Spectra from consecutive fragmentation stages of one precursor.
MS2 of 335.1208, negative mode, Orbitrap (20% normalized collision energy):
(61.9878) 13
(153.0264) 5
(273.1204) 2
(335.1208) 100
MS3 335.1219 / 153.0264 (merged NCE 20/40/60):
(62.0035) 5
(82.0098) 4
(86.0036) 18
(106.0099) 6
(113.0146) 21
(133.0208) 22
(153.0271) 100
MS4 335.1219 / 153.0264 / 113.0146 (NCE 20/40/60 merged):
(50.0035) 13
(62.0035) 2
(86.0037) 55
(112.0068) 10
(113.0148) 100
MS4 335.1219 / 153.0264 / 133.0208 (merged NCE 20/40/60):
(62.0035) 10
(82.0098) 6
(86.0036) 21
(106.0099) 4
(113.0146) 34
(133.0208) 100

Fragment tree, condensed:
C17H17F2N2O3-, minus C10H14O3 gives C7H3F2N2-, minus F2H2 gives C7HN2-
C17H17F2N2O3-, minus C10H14O3 gives C7H3F2N2-, minus FH gives C7H2FN2-
adduct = [M-H]-
formula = C17H18F2N2O3
name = (2R,5S)-5-[1-(4-cyano-2,6-difluorophenyl)piperidin-4-yl]oxolane-2-carboxylic acid
smiles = N#Cc1cc(F)c(N2CCC(C3CCC(C(=O)O)O3)CC2)c(F)c1
